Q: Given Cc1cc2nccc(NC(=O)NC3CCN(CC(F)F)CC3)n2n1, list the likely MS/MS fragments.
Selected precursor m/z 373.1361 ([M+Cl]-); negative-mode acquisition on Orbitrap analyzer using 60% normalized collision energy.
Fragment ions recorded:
#mz,Height,assignment
50.0031,0.05,C3N-
65.0140,0.02,C3HN2-
96.0562,0.04,
115.0297,0.12,C7H3N2-
116.0330,0.06,
147.0670,1.00,C7H7N4-
151.0061,0.02,
